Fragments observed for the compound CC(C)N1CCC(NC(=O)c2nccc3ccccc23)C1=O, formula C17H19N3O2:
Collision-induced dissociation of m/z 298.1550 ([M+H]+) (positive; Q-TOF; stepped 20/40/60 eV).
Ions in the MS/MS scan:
77.0385  0.03
84.0444  0.20
101.0389  0.09
126.0918  0.18
128.0500  1.00
155.0608  0.07
156.0449  0.03
280.1449  0.17
298.1555  0.53
Collision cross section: 170.3
